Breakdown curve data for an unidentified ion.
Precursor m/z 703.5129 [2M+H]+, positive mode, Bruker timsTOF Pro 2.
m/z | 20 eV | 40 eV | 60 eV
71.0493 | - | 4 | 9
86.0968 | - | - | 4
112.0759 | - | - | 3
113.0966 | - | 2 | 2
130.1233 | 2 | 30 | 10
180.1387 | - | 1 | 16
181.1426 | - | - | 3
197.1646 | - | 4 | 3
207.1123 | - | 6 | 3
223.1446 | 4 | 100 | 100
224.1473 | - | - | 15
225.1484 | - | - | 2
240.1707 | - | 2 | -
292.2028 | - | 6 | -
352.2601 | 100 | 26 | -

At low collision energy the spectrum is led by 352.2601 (C19H34N3O3+); at high energy, 223.1446 (C12H19N2O2+) takes over.
Question: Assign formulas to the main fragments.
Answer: 352.2601 C19H34N3O3+; 223.1446 C12H19N2O2+; 180.1387 C11H18NO+; 130.1233 C7H16NO+
Question: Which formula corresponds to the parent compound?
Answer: C19H33N3O3
Question: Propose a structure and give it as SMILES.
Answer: CC(C)OC1(C)CC1NC(=O)NC1CCC(C(=O)N2CCCCC2)C1
